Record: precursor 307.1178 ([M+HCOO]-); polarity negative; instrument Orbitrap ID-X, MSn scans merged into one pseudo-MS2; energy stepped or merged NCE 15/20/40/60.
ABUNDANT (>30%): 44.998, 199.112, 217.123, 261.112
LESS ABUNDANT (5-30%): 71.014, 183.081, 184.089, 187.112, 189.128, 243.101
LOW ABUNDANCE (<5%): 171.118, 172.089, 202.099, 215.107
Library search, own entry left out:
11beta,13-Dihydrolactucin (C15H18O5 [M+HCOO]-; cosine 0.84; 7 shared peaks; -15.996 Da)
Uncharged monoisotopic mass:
262.1205
Possible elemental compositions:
C10H18F4O3 (+1.5 ppm), C8H15FN6O3 (+2.4 ppm), C15H18O4 (-3.5 ppm); 8 CHNOPSFCl formulas within 5 ppm
Molecular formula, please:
C15H18O4
Which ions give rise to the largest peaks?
261.112 C15H17O4-; 217.123 C14H17O2-; 199.112 C14H15O-; 189.128 C13H17O-; 187.112 C13H15O-; 184.089 C13H12O-; 71.014 C3H3O2-; 44.998 CHO2-
Name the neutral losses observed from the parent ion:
CH2O2 (formic acid from the adduct) to 261.112
What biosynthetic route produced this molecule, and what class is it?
Terpenoids; Sesquiterpenoids; Eudesmane sesquiterpenoids
Compound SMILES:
C=C1C(=O)OC2CC3(C)C(O)C(=O)C=C(C)C3CC12
Annotated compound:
8-hydroxy-5,8a-dimethyl-3-methylidene-3a,4,4a,8,9,9a-hexahydrobenzo[f][1]benzofuran-2,7-dione
Reported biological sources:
Helianthus grosseserratus
